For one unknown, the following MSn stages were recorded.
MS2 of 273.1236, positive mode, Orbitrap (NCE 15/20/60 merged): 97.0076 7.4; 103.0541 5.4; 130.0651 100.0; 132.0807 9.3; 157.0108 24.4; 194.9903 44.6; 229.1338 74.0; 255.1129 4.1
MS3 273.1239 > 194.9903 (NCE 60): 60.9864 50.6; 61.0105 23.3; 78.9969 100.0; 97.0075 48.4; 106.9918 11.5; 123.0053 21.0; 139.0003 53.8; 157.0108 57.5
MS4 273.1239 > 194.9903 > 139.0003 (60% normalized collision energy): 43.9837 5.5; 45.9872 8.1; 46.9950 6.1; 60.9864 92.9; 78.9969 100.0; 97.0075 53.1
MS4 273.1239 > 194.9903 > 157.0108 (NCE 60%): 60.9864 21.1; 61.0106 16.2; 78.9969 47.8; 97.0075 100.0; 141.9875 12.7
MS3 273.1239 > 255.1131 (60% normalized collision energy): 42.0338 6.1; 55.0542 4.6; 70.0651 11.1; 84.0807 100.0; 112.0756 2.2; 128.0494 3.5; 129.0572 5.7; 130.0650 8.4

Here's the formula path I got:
C15H17N2O3+ -(H2O)-> C15H15N2O2+
adduct	[M+H]+
formula	C15H16N2O3
smiles	O=C(O)c1cn(CC(=O)N2CCCC2)c2ccccc12
